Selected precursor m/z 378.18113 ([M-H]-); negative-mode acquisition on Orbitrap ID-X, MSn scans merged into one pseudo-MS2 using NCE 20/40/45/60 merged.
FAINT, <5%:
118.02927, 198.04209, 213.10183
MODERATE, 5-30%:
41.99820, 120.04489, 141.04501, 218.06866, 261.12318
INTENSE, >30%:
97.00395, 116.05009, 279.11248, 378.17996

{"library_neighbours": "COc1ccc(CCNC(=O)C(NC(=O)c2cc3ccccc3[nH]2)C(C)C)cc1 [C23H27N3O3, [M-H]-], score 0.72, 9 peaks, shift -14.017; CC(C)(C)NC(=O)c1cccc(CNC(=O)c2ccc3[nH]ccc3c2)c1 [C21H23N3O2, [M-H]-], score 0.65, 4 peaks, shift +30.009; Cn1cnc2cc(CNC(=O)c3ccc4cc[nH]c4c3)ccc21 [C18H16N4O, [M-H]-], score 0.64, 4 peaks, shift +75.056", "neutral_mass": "379.1896", "formula": "C22H25N3O3", "diagnostic_ions": "41.99820 = cyanate", "groups": "amide, methoxy, benzene ring, indole", "name": "EiM08-08769", "smiles": "COc1ccc(CNC(=O)C(NC(=O)c2cc3ccccc3[nH]2)C(C)C)cc1"}
